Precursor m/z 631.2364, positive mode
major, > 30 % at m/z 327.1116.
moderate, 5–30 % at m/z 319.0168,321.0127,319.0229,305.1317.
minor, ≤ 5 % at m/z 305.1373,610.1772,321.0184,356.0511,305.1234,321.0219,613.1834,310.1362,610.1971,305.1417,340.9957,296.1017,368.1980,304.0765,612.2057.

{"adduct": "[2M+Na]+", "neutral_mass": "304.1223", "formula": "C16H17FN2O3", "fragments": "327.1116 C16H17FN2NaO3+", "instrument": "Bruker timsTOF Pro 2", "collision_energy": "20 eV", "ccs": "229.4"}
